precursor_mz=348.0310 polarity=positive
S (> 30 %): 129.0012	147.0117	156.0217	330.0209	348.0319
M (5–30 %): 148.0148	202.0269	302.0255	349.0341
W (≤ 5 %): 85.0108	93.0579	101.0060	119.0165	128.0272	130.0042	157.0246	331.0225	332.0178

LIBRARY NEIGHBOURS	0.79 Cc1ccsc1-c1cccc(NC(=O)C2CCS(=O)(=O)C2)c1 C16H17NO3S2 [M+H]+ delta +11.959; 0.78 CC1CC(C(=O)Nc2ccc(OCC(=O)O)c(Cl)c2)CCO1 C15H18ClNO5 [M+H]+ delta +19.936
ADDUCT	[M+H]+
CANDIDATE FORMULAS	C9H11Cl2N9S (+0.6 ppm), C13H14ClNO6S (+2.0 ppm), C18H7FN3O2P (-6.5 ppm), C9H16ClFN3O4PS (-9.9 ppm); 120 CHNOPSFCl formulas within 10 ppm
FORMULA	C13H14ClNO6S
PRECURSOR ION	C13H15ClNO6S+
FRAGMENTS	330.0209 C13H13ClNO5S+, 202.0269 C8H9ClNO3+, 156.0217 C7H7ClNO+, 147.0117 C5H7O3S+, 129.0012 C5H5O2S+
SMILES	O=C(O)COc1ccc(NC(=O)C2CCS(=O)(=O)C2)cc1Cl
NAME	2-[2-chloro-4-(1,1-dioxo-1lambda6-thiolane-3-amido)phenoxy]acetic acid
INSTRUMENT	Bruker timsTOF Pro 2
COLLISION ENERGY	20 eV
CCS	181.9
